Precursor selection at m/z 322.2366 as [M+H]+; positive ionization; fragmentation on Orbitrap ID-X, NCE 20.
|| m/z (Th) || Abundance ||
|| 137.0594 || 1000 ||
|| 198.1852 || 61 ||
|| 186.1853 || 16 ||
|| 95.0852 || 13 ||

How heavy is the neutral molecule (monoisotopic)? 321.2304
Neutral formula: C19H31NO3
Which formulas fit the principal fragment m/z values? 198.1852 C12H24NO+, 137.0594 C8H9O2+
What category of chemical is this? Phenols
Give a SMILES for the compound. COc1cc(CNC(=O)CCCCCCCC(C)C)ccc1O
What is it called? homodihydrocapsaicin
Genus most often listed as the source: Capsicum
